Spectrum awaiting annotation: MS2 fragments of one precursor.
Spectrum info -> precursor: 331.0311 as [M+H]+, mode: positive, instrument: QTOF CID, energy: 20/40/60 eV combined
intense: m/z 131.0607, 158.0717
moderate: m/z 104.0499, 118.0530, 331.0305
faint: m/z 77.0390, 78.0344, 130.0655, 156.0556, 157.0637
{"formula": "C13H11BrN6", "rdbe": "11", "groups": "aniline nitrogen; pyridine; pyrazole; pyrimidine; aryl bromide", "smiles": "Brc1cncnc1NCc1cccnc1-n1cccn1"}
